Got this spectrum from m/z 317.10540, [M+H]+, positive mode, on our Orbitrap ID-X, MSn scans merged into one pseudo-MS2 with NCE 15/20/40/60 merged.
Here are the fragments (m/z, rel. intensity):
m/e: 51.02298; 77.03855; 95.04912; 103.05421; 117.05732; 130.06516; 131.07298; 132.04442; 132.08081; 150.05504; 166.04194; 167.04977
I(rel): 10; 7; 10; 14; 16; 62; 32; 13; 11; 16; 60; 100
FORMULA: C17H17ClN2O2
PRECURSOR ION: C17H18ClN2O2+
FRAGMENTS: 166.04194 C9H9ClN+; 150.05504 C8H8NO2+; 132.08081 C9H10N+; 132.04442 C8H6NO+; 131.07298 C9H9N+; 130.06516 C9H8N+; 117.05732 C8H7N+; 103.05421 C8H7+
DIAGNOSTIC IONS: 77.03855 = phenyl
SMILES: O=C(NO)c1ccc(CN2CCCc3cc(Cl)ccc32)cc1
